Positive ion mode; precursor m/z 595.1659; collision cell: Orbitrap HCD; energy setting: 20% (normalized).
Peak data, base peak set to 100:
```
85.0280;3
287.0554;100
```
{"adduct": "[M+H]+", "formula": "C27H30O15"}
